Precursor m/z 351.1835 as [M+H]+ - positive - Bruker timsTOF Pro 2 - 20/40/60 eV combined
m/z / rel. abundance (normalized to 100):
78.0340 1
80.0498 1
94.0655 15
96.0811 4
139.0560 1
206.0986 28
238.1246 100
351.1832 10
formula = C17H23FN4O3
smiles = CCn1c(C2CC(OC)CN2CCOc2ccccc2F)n[nH]c1=O
